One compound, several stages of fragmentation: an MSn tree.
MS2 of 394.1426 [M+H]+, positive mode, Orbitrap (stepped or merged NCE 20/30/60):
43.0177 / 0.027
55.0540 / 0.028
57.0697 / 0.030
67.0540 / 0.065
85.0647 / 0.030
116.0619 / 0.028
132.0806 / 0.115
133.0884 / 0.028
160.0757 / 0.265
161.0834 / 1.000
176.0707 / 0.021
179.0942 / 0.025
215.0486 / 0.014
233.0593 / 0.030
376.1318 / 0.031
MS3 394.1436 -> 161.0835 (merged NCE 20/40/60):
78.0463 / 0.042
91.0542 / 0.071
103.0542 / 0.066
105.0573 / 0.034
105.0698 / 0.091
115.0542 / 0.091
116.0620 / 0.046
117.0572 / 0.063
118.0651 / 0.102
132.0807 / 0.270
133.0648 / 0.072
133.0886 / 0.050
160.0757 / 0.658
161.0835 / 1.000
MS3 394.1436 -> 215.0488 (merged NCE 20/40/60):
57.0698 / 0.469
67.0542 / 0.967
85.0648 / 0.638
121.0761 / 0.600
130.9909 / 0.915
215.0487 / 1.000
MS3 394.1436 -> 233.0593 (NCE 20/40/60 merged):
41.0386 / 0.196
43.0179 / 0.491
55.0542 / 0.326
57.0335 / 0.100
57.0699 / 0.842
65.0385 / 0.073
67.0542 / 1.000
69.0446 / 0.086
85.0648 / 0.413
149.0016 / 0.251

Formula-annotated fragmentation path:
C18H24N3O5S+ -(C8H13N2O4S)-> C10H11NO+
C18H24N3O5S+ -(C10H13NO2)-> C8H11N2O3S+
Top-ranked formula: C18H23N3O5S
Structure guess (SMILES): CN(c1cccc(CCC(=O)O)c1)S(=O)(=O)c1cnn(C2CCOCC2)c1
